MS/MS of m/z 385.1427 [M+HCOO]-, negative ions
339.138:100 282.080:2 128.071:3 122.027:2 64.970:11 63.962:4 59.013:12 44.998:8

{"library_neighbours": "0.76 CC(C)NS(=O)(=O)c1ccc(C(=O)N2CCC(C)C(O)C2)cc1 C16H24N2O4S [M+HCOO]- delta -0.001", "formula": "C16H24N2O4S", "smiles": "CCCNS(=O)(=O)c1ccc(CCC(=O)N2CCOCC2)cc1", "instrument": "Orbitrap ID-X, MSn scans merged into one pseudo-MS2", "collision_energy": "NCE 15/20/40/60 merged"}
